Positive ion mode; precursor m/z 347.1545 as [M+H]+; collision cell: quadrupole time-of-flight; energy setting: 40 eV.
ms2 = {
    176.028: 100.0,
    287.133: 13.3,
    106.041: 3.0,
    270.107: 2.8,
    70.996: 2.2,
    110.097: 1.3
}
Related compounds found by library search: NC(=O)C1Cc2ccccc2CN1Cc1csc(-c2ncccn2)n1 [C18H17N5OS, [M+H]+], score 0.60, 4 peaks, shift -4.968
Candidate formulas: C11H28Cl2N6S (-0.3 ppm), C13H25ClF2N2O4 (+0.4 ppm), C17H19F5N2 (+1.1 ppm), C17H22N4O2S (+2.5 ppm), C11H24F2N4O4S (-4.1 ppm); 69 CHNOPSFCl formulas within 10 ppm
Anyone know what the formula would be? C17H22N4O2S
Determine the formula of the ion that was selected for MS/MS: C17H23N4O2S+
Key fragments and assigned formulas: 287.133 C15H19N4S+, 176.028 C8H6N3S+
Assign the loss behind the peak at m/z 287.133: C2H4O2
Write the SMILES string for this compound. COC(=O)C1(NCc2csc(-c3ncccn3)n2)CCC(C)CC1
